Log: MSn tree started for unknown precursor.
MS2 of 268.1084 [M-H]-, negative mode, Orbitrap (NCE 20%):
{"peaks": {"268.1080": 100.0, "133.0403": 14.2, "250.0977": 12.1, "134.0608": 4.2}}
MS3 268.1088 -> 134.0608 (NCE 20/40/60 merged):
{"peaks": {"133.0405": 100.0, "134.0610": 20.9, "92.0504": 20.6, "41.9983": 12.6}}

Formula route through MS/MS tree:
C15H14N3O2- -(C7H6N2O)-> C8H8NO-
{"formula": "C15H15N3O2", "class": "Anilides", "name": "Tacedinaline", "smiles": "CC(=O)Nc1ccc(C(=O)Nc2ccccc2N)cc1"}
